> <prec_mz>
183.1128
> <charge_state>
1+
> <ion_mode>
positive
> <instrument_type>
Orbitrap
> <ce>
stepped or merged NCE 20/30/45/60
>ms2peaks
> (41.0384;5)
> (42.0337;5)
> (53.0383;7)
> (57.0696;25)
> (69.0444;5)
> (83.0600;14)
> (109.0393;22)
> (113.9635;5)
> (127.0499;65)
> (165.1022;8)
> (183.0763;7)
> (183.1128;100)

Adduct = [M+H]+
Formula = C9H14N2O2
Smiles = C(C)C(C)n1nc(C(=O)O)cc1C
Name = 1-(butan-2-yl)-5-methyl-1H-pyrazole-3-carboxylic acid
